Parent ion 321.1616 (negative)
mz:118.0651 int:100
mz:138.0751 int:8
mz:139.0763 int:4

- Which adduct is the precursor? [M-H]-
- Which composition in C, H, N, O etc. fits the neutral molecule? C17H23FN2O3
- Which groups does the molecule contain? carboxylic acid, amide, aniline nitrogen, benzene ring, aryl fluoride
- Identify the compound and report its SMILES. CN(C)c1ccc(C(=O)NC2(CC(=O)O)CCCCC2)c(F)c1
- Which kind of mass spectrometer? Bruker timsTOF Pro 2
- Collision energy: 60 eV
- CCS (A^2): 186.1
